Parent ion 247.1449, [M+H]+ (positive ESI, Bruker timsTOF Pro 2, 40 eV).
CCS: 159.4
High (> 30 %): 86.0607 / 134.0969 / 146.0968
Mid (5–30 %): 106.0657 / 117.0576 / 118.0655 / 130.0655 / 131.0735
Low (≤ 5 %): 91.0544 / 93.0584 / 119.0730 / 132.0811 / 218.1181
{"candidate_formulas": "C14H18N2O2 (+3.2 ppm), C12H23O3P (-3.5 ppm), C9H18F4N2O (+8.5 ppm); 8 CHNOPSFCl formulas within 10 ppm", "formula": "C14H18N2O2", "fragments": "146.0968 C10H12N+, 134.0969 C9H12N+, 118.0655 C8H8N+, 106.0657 C7H8N+, 86.0607 C4H8NO+", "name": "3-methyl-1-(morpholine-2-carbonyl)-2,3-dihydro-1H-indole", "smiles": "c12ccccc1N(C(=O)C1CNCCO1)CC2C"}
